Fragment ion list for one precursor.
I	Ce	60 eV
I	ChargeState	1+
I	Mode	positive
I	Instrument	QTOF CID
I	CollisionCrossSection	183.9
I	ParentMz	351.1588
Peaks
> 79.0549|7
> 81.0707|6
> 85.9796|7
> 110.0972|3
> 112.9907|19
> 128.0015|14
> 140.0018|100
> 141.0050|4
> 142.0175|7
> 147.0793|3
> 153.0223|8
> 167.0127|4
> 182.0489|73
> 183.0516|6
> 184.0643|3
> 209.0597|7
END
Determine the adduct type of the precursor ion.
[M+H]+
Which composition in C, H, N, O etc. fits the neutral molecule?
C17H23ClN4O2
Identify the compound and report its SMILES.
O=C(c1nc(N2CCCC2)ncc1Cl)N1CCOC2(CCCC2)C1
